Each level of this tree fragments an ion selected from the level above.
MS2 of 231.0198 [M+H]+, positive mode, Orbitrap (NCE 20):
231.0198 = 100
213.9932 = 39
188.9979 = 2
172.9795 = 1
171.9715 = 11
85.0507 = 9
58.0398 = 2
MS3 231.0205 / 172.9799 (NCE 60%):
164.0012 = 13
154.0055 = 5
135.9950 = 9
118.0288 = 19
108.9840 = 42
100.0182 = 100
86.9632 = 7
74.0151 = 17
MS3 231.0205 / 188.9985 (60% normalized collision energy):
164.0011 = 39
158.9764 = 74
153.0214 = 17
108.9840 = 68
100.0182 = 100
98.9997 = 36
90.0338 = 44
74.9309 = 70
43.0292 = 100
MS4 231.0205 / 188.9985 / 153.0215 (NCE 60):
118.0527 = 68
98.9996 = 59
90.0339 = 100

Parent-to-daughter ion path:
C8H9Cl2N4+, minus CH4N3 gives C7H5Cl2N+
C8H9Cl2N4+, minus CH2N2 gives C7H7Cl2N2+, minus ClH gives C7H6ClN2+
formula	C8H8Cl2N4
class	Benzene and substituted derivatives / Halobenzenes
name	guanabenz
smiles	NC(N)=NN=Cc1c(Cl)cccc1Cl
